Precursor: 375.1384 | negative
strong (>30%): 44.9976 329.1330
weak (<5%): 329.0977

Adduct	[M+HCOO]-
Formula	C18H22N2O2S
Fragments	329.1330 C18H21N2O2S-
Smiles	CN(C)c1cccc(C(=O)NCC2(O)CCCc3sccc32)c1
Instrument	Orbitrap ID-X
Collision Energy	NCE 15
